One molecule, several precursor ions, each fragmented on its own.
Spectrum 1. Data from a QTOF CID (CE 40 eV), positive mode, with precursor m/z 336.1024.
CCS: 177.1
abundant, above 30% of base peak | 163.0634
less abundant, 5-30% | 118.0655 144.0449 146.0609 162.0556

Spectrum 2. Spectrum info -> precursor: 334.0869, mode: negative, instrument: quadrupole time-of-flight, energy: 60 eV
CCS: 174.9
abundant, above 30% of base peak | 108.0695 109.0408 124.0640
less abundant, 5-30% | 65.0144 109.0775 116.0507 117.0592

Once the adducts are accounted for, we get 335.0951 from 336.1024 as [M+H]+; 335.0942 from 334.0869 as [M-H]-.
Question: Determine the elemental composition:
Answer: C15H17N3O4S
Question: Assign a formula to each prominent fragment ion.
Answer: from the [M-H]- precursor, 117.0592 C8H7N-; 116.0507 C8H6N-; 109.0775 C6H9N2-; 108.0695 C6H8N2-; 65.0144 C3HN2-
Question: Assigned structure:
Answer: CC(C)c1nc(S(=O)(=O)N2CCc3cc(C(=O)O)ccc32)c[nH]1
